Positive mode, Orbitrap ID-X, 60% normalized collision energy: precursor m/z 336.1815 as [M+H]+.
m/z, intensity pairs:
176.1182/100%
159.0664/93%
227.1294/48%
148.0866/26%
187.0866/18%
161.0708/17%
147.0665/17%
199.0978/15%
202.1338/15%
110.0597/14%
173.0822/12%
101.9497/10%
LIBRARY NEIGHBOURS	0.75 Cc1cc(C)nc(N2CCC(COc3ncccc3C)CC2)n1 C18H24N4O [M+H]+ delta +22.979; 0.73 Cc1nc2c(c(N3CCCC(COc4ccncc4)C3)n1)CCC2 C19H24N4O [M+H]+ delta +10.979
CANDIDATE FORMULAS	C11H22F5N5O (-0.7 ppm), C19H21N5O (-1.2 ppm), C11H23ClFN9 (-2.0 ppm), C18H25NO5 (+2.8 ppm), C16H30FNOS2 (-3.2 ppm); 12 CHNOPSFCl formulas within 5 ppm
FORMULA	C19H21N5O
FRAGMENTS	176.1182 C10H14N3+; 159.0664 C8H7N4+; 148.0866 C8H10N3+
SMILES	c1ccc2oc(N3CCN(c4ncnc5c4CCCC5)CC3)nc2c1
